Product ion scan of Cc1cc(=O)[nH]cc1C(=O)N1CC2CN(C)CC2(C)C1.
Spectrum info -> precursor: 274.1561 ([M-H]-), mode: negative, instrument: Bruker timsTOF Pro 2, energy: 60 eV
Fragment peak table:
80.0511:4[C5H6N-] 106.0302:12[C6H4NO-] 106.0454:2 107.0379:100[C6H5NO-] 108.0457:18[C6H6NO-] 124.0408:3[C6H6NO2-] 133.0404:4[C7H5N2O-] 134.0246:5[C7H4NO2-] 135.0323:5[C7H5NO2-] 136.0398:4[C7H6NO2-] 215.0802:4 217.0992:12[C12H13N2O2-] 258.1233:4[C14H16N3O2-]
Ion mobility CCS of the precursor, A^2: 172.0
